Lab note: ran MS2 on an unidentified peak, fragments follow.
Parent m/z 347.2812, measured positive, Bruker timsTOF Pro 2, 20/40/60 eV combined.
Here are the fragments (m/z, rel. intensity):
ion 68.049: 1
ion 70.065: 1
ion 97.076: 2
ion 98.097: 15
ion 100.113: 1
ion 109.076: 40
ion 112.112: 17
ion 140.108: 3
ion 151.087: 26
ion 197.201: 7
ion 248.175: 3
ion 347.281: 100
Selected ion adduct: [M+H]+. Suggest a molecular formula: C20H34N4O. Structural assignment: Cc1n[nH]c(C)c1CCC(=O)N1CCCC(CN2CCC(C)CC2)C1.
